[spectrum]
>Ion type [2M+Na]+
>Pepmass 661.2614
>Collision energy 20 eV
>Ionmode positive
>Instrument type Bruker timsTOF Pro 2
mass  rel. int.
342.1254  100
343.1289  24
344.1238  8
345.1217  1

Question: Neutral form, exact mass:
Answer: 319.1354
Question: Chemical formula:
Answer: C16H21N3O2S
Question: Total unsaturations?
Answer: 8
